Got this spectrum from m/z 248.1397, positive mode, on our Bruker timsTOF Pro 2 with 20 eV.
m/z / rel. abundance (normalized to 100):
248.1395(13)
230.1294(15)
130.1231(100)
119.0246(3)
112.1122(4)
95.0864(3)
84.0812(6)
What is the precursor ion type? [M+H]+. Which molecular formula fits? C13H17N3O2. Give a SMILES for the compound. N#Cc1c[nH]c(C(=O)N2CCCCC2CCO)c1.
